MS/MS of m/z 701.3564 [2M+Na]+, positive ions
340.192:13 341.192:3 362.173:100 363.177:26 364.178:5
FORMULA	C21H25NO3
FRAGMENTS	362.173 C21H25NNaO3+
INSTRUMENT	Bruker timsTOF Pro 2
COLLISION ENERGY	20 eV
CCS	267.3
